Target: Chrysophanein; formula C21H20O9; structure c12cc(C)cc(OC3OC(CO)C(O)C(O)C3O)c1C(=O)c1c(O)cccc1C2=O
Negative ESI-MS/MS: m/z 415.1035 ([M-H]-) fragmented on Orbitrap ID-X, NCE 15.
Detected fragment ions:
101.0242 2.0% = C4H5O3-
113.0242 2.8% = C5H5O3-
253.0494 100.0% = C15H9O4-
267.0650 3.5% = C16H11O4-
277.0493 9.8% = C17H9O4-
295.0596 11.0% = C17H11O5-
